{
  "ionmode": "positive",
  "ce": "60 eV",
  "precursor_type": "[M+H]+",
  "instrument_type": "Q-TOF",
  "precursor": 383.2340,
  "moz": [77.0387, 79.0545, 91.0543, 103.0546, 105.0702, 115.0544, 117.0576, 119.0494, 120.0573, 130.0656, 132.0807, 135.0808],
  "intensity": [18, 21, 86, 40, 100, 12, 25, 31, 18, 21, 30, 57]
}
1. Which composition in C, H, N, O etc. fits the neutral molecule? C23H30N2O3
2. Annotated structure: COCc1ccc(CNC(=O)CN2CC(c3ccccc3)OCC2(C)C)cc1
